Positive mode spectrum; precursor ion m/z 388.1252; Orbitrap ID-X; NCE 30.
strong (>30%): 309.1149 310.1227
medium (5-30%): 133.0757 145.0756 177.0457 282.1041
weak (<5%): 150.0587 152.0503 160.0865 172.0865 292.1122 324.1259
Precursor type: [M+H]+. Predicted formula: C18H18FN5O2S. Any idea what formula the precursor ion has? C18H19FN5O2S+. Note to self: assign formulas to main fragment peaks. 310.1227 C17H15FN4O+, 309.1149 C17H14FN4O+. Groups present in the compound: methoxy; aniline nitrogen; benzene ring; aryl fluoride. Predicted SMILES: COc1cc(F)ccc1-c1ncnc(Nc2cccc(CS(C)(=N)=O)c2)n1. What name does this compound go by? Atuveciclib.
